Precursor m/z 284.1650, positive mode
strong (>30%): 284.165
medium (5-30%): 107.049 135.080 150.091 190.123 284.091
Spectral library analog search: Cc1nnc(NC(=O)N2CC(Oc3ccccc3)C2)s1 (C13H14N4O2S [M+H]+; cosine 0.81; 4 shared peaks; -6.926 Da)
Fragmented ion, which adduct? [M+H-H2O]+
From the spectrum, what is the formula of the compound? C18H23NO3
Which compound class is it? Benzene and substituted derivatives / Phenylpropanes
Please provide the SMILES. CC(COc1ccccc1)NC(C)C(O)c1ccc(O)cc1
Common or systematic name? isoxsuprine
MS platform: Orbitrap ID-X
Energy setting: NCE 20
